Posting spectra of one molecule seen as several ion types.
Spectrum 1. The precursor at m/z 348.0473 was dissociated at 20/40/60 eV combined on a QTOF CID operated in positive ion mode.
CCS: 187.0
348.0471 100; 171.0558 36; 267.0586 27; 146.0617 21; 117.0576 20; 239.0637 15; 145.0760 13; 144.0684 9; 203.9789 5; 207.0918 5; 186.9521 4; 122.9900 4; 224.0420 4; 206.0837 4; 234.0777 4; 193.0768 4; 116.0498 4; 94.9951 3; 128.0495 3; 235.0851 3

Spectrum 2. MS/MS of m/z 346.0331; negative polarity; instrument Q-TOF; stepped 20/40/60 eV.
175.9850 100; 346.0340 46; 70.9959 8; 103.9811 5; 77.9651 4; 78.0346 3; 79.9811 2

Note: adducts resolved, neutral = 347.0400 from 348.0473 as [M+H]+, 347.0404 from 346.0331 as [M-H]-.
1. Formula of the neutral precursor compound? C15H13N3O3S2
2. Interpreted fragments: from the [M-H]- precursor, 175.9850 C5H6NO2S2-; 77.9651 NO2S-
3. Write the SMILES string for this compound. Cc1cc(S(N)(=O)=O)sc1C(=O)Nc1ccc2ncccc2c1
